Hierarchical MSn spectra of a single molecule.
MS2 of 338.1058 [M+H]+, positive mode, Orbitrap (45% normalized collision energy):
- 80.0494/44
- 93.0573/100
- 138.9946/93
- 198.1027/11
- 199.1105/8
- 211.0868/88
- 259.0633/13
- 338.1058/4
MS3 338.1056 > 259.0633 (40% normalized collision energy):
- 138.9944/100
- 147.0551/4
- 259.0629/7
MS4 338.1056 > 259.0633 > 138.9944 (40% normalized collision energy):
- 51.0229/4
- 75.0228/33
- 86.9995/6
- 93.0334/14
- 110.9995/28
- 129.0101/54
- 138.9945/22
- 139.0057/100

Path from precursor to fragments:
C19H17ClN3O+ -(C5H5N)-> C14H12ClN2O+ -(C7H8N2)-> C7H4ClO+
FORMULA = C19H16ClN3O
SMILES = O=C(Nc1cccc(NCc2ccncc2)c1)c1ccccc1Cl
